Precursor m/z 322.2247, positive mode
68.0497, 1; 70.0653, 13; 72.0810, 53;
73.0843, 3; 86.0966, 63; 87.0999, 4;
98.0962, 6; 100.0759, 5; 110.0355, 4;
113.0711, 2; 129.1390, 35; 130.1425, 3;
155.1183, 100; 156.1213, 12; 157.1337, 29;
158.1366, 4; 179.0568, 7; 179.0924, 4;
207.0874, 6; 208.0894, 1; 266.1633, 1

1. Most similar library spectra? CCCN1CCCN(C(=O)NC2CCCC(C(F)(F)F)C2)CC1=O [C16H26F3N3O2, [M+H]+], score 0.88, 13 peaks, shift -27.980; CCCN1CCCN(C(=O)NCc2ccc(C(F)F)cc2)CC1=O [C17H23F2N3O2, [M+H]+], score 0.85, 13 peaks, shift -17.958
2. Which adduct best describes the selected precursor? [M+H]+
3. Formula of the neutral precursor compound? C16H27N5O2
4. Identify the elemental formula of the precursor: C16H28N5O2+
5. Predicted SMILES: CCCN1CCCN(C(=O)Nc2cnn(C(C)(C)C)c2)CC1=O
6. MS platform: Bruker timsTOF Pro 2
7. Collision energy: 40 eV
8. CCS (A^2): 183.8
